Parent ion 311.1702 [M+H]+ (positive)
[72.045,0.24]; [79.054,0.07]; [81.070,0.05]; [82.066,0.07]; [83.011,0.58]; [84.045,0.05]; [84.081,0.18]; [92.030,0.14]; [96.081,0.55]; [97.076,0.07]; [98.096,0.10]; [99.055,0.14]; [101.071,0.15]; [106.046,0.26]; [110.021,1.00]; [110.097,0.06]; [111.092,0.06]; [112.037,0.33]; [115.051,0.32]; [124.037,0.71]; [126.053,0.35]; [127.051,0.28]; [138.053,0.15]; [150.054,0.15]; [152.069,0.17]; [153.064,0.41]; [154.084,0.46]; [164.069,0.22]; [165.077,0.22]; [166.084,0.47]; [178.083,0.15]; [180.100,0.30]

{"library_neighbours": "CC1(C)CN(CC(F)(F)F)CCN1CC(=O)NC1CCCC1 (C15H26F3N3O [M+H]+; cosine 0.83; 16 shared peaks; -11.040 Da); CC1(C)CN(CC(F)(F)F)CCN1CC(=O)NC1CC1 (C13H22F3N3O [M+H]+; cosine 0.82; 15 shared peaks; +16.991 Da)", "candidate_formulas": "C15H23FN4S (+0.6 ppm), C12H21F3N4O2 (+4.1 ppm), C14H27FO4S (+4.9 ppm), C12H27N2O5P (-9.1 ppm); 25 CHNOPSFCl formulas within 10 ppm", "formula": "C12H21F3N4O2", "groups": "amide, imide, tertiary amine, urea, piperazine, trifluoromethyl", "smiles": "CNC(=O)NC(=O)CN1CCN(CC(F)(F)F)CC1(C)C", "instrument": "Bruker timsTOF Pro 2", "collision_energy": "60 eV"}
